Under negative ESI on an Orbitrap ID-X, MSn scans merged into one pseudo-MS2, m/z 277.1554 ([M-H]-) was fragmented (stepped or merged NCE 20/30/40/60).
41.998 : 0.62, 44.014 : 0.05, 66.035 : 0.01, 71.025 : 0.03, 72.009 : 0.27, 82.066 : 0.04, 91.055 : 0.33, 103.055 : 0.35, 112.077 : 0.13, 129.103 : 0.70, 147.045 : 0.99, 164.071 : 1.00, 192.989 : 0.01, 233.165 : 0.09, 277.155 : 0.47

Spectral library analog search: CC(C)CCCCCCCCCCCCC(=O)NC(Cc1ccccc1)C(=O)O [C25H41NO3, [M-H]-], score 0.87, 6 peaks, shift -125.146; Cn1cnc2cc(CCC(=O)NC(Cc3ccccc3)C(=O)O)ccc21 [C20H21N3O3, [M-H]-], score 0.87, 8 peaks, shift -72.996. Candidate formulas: C15H22N2O3 (-1.3 ppm), C10H23ClN6O (+1.8 ppm), C8H19FN8O2 (+4.2 ppm); 6 CHNOPSFCl formulas within 5 ppm. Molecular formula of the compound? C15H22N2O3. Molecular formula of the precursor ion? C15H21N2O3-. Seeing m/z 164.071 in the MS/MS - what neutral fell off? C6H11NO. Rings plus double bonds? 6. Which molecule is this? H-leu-phe-oh. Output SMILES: CC(C)CC(N)C(=O)NC(Cc1ccccc1)C(=O)O.
